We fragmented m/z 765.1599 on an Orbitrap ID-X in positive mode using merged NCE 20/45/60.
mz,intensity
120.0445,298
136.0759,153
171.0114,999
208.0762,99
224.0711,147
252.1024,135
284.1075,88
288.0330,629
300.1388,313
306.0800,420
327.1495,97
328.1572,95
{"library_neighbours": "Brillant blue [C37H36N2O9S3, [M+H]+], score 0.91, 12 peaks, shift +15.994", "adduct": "[M]+", "formula": "C37H37N2O10S3+", "smiles": "CCN(Cc1cccc(S(=O)(=O)O)c1)c1ccc(C(=C2C=CC(=[N+](CC)Cc3cccc(S(=O)(=O)O)c3)C=C2)c2ccc(O)cc2S(=O)(=O)O)cc1"}
